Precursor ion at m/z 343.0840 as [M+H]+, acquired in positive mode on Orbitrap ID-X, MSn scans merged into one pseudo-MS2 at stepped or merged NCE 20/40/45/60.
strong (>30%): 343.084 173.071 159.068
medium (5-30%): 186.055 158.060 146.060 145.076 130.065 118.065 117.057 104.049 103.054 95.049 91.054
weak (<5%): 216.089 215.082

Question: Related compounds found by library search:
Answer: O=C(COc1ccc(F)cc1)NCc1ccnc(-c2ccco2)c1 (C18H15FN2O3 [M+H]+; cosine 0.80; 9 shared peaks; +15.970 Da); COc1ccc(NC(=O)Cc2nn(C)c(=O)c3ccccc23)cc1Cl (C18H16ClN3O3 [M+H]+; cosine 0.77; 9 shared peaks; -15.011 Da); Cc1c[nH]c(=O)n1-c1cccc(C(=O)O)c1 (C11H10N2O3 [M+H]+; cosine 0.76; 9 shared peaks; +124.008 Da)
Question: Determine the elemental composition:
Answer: C18H15ClN2O3
Question: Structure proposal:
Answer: O=C(COc1ccc(Cl)cc1)NCc1cncc(-c2ccco2)c1
